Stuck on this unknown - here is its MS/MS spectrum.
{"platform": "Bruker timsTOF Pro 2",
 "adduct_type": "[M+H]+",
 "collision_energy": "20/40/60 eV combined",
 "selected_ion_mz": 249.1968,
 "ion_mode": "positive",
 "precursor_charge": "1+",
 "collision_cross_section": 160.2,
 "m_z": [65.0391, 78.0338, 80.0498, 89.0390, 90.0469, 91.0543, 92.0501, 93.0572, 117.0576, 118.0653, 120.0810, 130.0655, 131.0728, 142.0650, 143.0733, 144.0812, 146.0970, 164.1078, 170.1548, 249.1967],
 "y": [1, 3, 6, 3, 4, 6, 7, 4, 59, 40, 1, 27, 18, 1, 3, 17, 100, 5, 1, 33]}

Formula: C15H24N2O
Groups: alcohol, secondary amine, pyridine
Smiles: CC(C)C(O)CNC(c1ccccn1)C1CCC1
